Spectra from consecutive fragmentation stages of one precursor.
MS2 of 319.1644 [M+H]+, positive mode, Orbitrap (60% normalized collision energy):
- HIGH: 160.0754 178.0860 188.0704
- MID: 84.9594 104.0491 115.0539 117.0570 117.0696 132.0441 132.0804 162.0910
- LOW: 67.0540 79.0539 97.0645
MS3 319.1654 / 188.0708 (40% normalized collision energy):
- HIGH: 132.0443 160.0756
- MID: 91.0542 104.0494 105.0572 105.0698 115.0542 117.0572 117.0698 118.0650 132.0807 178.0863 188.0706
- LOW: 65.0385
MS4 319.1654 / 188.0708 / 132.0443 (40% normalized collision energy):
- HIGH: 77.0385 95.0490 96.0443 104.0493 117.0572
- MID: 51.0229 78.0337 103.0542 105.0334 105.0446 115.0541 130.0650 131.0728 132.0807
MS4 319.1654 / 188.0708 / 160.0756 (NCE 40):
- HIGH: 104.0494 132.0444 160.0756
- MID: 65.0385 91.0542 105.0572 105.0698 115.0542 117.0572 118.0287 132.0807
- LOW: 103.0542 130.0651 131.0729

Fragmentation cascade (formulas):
C17H23N2O4+, minus C6H13NO2 gives C11H10NO2+, minus C3H4O gives C8H6NO+
C17H23N2O4+, minus C6H13NO2 gives C11H10NO2+, minus CO gives C10H10NO+
1. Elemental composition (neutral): C17H22N2O4
2. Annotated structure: O=C(NC1(CO)CCOCC1)c1cccc(N2CCCC2=O)c1
